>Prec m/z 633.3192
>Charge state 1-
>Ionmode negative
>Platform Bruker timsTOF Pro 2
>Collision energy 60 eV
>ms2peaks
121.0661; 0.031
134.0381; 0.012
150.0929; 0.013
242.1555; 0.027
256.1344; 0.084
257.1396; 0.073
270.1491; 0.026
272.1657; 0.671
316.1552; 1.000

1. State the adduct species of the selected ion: [2M-H]-
2. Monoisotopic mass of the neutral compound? 317.1627
3. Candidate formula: C18H23NO4
4. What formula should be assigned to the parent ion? C36H45N2O8-
5. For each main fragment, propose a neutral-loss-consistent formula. 316.1552 C18H22NO4-; 272.1657 C17H22NO2-; 256.1344 C16H18NO2-; 121.0661 C8H9O-
6. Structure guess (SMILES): C1CC(C(=O)O)C2CCCC2N1C(=O)c1ccc(C)c(OC)c1
